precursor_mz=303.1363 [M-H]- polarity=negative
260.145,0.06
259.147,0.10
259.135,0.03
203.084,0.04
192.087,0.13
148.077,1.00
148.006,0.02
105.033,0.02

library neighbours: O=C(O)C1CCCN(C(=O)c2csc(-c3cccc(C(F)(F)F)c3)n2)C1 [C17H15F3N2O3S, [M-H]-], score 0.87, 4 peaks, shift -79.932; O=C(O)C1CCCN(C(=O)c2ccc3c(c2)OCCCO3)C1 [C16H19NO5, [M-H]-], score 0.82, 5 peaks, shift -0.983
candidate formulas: C14H25FN2S2 (-2.4 ppm), C14H17FN6O (-4.0 ppm), C16H20N2O4 (+4.2 ppm), C17H21FN2S (+8.6 ppm), C13H22ClFN4O (-10.0 ppm); 32 CHNOPSFCl formulas within 10 ppm
formula: C16H20N2O4
fragments: 259.147 C15H19N2O2-, 203.084 C11H11N2O2-, 148.077 C9H10NO-
neutral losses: CO2 (carbon dioxide) to 259.147
smiles: CC(=O)NCc1ccc(C(=O)N2CCC(C)(C(=O)O)C2)cc1
name: 1-[4-(acetamidomethyl)benzoyl]-3-methylpyrrolidine-3-carboxylic acid
instrument: Bruker timsTOF Pro 2
collision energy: 40 eV
ccs: 179.8
